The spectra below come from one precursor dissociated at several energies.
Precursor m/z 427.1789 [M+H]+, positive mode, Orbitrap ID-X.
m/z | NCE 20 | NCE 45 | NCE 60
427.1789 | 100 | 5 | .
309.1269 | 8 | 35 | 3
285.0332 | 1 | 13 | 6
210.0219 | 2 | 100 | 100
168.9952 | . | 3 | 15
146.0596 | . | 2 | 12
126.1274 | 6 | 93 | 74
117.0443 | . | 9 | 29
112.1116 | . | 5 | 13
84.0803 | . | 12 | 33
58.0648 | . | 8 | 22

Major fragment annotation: 126.1274 C8H16N+, 117.0443 C7H5N2+, 112.1116 C7H14N+, 84.0803 C5H10N+, 58.0648 C3H8N+
Which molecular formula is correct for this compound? C22H26N4O3S
Candidate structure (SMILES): CC1CCN(CCNS(=O)(=O)c2ccccc2-c2nc(-c3ccccc3)no2)CC1
Compound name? N-[2-(4-METHYLPIPERIDIN-1-YL)ETHYL]-2-(3-PHENYL-1,2,4-OXADIAZOL-5-YL)BENZENE-1-SULFONAMIDE
